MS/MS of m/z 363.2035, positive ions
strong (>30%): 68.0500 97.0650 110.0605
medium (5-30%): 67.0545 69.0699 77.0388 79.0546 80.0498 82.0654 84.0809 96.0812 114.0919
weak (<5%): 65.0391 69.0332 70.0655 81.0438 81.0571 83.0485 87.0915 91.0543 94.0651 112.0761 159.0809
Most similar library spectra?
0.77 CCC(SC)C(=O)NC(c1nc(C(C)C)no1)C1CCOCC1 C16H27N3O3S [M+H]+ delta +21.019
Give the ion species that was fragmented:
[M+H]+
Computed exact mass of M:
362.1954
Which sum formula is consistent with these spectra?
C18H26N4O4
Assigned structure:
Cc1noc(C)c1CC(=O)NC(c1nc(C(C)C)no1)C1CCOCC1
Which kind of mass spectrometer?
Bruker timsTOF Pro 2
Energy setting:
60 eV
CCS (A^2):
186.7
